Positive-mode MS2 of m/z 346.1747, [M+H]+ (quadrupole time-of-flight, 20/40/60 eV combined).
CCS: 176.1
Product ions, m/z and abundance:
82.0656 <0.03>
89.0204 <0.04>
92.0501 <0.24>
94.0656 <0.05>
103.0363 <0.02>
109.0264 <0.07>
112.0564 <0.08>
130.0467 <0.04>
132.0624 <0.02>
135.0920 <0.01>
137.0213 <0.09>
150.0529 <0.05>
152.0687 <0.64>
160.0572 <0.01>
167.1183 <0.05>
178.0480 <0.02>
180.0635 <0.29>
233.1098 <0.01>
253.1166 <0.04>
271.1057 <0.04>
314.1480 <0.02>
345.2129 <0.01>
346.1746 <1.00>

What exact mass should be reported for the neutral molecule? 345.1664
Ion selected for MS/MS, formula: C16H23F3N3O2+
m/z 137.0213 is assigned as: C5H4F3O+
Proposed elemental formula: C16H22F3N3O2
From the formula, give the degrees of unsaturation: 6
Please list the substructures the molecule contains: amide, methoxy, tertiary amine, pyridine, pyrrolidine, trifluoromethyl
Give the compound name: (3S,4S)-N-(2-methoxyethyl)-1-methyl-N-[(pyridin-3-yl)methyl]-4-(trifluoromethyl)pyrrolidine-3-carboxamide
Elucidated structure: COCCN(Cc1cccnc1)C(=O)C1CN(C)CC1C(F)(F)F
